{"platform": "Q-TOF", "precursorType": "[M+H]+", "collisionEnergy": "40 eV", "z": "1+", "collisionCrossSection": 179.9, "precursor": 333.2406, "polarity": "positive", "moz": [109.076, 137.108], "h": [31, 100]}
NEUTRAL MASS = 332.2325
FORMULA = C17H28N6O
FRAGMENTS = 137.108 C8H13N2+; 109.076 C6H9N2+
SMILES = CCn1nc(C)c(CN2CCCC(O)(Cc3nncn3C)C2)c1C
